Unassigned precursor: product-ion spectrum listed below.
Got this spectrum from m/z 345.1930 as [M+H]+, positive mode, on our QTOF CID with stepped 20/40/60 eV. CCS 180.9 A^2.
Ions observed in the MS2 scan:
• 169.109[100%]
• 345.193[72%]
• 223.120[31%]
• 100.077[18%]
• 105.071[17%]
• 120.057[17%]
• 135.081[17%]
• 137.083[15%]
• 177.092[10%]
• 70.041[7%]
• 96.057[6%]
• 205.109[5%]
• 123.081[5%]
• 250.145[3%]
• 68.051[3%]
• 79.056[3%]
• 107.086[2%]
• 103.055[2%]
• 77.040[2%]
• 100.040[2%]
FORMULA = C18H24N4O3
SMILES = COC1CC(c2ncn[nH]2)N(C(=O)CCOc2cc(C)cc(C)c2)C1
NAME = 3-(3,5-dimethylphenoxy)-1-[(2S,4R)-4-methoxy-2-(1H-1,2,4-triazol-5-yl)pyrrolidin-1-yl]propan-1-one
